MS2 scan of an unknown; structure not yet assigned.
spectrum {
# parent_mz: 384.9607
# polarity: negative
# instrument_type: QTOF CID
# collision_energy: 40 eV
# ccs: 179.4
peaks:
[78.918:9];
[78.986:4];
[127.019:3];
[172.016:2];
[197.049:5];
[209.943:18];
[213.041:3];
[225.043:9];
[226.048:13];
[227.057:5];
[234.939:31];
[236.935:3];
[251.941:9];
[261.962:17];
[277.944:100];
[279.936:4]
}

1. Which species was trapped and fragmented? [M-H]-
2. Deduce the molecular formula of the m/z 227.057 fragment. C11H7N4O2-
3. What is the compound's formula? C12H11BrN4O4S
4. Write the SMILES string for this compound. CS(=O)(=O)CCc1noc(-c2cc(Br)cc3[nH]c(=O)[nH]c23)n1
